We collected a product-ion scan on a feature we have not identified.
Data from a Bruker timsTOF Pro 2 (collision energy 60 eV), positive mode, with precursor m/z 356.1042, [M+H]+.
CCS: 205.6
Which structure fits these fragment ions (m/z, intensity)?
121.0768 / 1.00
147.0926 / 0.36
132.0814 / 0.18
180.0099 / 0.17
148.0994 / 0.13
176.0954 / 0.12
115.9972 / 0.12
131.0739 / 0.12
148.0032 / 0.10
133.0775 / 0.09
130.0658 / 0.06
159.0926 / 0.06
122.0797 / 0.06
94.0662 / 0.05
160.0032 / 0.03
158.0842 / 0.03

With [M+H]+ as the ion type, we get M = 356.1042 - 1.0073 = 355.0969.
Taking C16H16F3N3OS from the 97 candidates at 10 ppm (+0.9 ppm error, RDBE 9).
With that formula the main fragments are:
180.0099 C6H5F3NS+, loss of C10H12N2O
176.0954 C10H12N2O+, loss of C6H5F3NS
160.0032 C6H4F2NS+, loss of C10H13FN2O
158.0842 C10H10N2+, loss of C6H7F3NOS
148.0032 C5H4F2NS+, loss of C11H13FN2O
Annotation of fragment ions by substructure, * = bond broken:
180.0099 *Cc1cnc(CC(F)(F)F)s1
176.0954 *Nc1ccc2c(c1)CCCC(=O)N2
This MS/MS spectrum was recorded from C1CC(=O)Nc2ccc(NCc3cnc(CC(F)(F)F)s3)cc2C1, which has the formula C16H16F3N3OS.
